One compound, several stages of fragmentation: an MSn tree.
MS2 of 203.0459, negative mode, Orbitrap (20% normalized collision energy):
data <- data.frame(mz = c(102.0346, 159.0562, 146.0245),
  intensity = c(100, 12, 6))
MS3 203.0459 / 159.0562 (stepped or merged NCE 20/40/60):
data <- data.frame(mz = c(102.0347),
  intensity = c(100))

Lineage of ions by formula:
C10H7N2O3-, minus CO2 gives C9H7N2O-
Which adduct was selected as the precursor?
[M-H]-
Suggest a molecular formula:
C10H8N2O3
Which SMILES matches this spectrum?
Cn1nc(C(=O)O)c2ccccc2c1=O
